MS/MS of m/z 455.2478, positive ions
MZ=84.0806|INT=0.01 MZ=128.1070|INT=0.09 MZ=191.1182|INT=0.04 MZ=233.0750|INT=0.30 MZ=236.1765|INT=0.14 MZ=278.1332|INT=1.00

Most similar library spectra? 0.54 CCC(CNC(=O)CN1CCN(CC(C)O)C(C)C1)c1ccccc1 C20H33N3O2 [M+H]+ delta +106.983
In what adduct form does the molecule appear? [M+H]+
Calc. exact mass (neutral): 454.2402
Assigned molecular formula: C25H34N4O2S
Classification: Benzenoids > Benzene and substituted derivatives > N-phenylthioureas
Suggested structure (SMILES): N(C(=O)CCCCN(C)C)c1ccc(NC(=S)NC(=O)c2ccc(C(C)(C)C)cc2)cc1
Which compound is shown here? Tenovin-6
Instrument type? Orbitrap ID-X
Collision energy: NCE 30%
